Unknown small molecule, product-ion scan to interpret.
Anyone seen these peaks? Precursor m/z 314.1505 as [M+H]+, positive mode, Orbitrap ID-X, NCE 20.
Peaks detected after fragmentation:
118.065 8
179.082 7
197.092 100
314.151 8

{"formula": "C17H19N3O3", "smiles": "CC1Cc2c(C(=O)N3Cc4ccccc4CO3)n[nH]c2C(C)O1"}
